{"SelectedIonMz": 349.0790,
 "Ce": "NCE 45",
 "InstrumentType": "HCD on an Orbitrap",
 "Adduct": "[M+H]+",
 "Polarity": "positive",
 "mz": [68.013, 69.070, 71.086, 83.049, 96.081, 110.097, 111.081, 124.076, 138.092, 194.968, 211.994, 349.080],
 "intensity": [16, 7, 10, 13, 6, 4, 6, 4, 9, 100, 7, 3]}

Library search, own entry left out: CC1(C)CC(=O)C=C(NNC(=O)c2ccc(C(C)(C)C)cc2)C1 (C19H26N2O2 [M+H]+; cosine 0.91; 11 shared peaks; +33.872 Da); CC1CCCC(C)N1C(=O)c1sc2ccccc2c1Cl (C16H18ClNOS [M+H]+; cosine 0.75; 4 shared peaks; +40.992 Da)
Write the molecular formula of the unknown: C17H17ClN2O2S
Fragment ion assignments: 194.968 C9H4ClOS+; 138.092 C8H12NO+; 83.049 C5H7O+; 71.086 C5H11+; 68.013 C3H2NO+
Write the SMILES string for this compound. CC1(C)CC(=O)CC(=NNC(=O)c2sc3ccccc3c2Cl)C1
